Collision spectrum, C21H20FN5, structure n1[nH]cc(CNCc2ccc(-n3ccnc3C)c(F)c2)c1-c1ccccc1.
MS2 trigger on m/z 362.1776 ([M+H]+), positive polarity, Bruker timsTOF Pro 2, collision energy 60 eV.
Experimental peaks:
Intense (>30%):
148.0556, 176.0744, 190.0904, 204.0936
Moderate (5-30%):
81.0458, 83.0611, 136.0561, 175.0678
